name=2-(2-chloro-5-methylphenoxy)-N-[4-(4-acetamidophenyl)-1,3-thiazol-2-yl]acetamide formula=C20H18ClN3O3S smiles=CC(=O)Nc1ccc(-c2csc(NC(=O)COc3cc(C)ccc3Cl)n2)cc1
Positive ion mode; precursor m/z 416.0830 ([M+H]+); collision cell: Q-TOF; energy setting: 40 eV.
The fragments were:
155.027 93
191.052 460
192.051 174
204.060 192 C10H10N3S+
232.065 95
233.063 999
235.066 107
246.070 882 C12H12N3OS+
